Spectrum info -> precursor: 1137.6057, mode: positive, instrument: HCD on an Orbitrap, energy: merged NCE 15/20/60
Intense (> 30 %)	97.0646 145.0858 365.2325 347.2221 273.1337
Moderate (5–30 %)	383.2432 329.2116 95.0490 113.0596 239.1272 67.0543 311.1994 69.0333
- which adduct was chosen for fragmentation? [M+H]+
- Chemical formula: C55H92O24
- Which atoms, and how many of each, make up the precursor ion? C55H93O24+
- What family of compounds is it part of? Lipids and lipid-like molecules > Steroids and steroid derivatives > Steroidal glycosides
- Anyone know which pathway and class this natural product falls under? Terpenoids > Steroids
- Inferred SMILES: C12C(O)C(O)C3(C)C(C(C)O)CCC3(O)C1(O)CC=C1CC(OC3CC(OC)C(OC4CC(OC)C(OC5CC(OC)C(OC6OC(C)C(OC7OC(CO)C(O)C(O)C7O)C(OC)C6O)C(C)O5)C(C)O4)C(C)O3)CCC12C
- Documented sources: Hoya carnosa
